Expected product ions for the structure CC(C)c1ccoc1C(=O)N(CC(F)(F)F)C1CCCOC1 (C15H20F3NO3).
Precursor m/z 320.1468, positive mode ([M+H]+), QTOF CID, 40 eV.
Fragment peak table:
major (> 30 %): 137.0607. moderate (5–30 %): 77.0398 / 79.0552 / 81.0711 [C6H9+] / 91.0555 / 109.0294 / 109.0660 / 119.0503 / 218.0801 [C12H12NO3+] / 236.0904 [C10H13F3NO2+] / 320.1484 [C15H21F3NO3+]. minor (≤ 5 %): 93.0702 [C7H9+] / 95.0498 / 107.0500 / 190.0858 [C11H12NO2+] / 216.0839.
